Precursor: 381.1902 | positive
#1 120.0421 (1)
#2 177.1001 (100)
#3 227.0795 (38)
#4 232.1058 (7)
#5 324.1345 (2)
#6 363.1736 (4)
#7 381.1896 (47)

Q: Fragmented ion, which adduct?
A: [M+Na]+
Q: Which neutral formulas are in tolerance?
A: C11H28ClFN8O2 (+0.6 ppm), C14H29F3N4OS (-1.2 ppm), C19H26N4O3 (+1.4 ppm); 45 CHNOPSFCl formulas within 10 ppm
Q: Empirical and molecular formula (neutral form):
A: C19H26N4O3
Q: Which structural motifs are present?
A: amide; urea; benzene ring; pyrrolidine
Q: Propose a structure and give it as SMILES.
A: CN(Cc1ccccc1)C(=O)CNC(=O)N1CCCC1C(=O)NC1CC1
Q: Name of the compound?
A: N1-{[benzyl(methyl)carbamoyl]methyl}-N2-cyclopropylpyrrolidine-1,2-dicarboxamide
Q: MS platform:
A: Bruker timsTOF Pro 2
Q: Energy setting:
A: 40 eV
Q: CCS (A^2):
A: 182.1
